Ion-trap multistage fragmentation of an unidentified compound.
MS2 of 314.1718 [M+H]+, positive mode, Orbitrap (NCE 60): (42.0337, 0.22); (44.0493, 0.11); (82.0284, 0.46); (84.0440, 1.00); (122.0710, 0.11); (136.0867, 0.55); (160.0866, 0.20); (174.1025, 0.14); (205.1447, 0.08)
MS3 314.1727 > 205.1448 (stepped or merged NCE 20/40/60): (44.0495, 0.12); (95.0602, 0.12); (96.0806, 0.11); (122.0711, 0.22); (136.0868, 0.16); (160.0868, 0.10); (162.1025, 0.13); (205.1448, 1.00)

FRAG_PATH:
C15H20N7O+ -(C4H3N3O)-> C11H17N4+
Which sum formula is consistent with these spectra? C15H19N7O
Structure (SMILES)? C1C2CN(c3nccc(C)n3)CC2CN1C(=O)c1cn(C)nn1
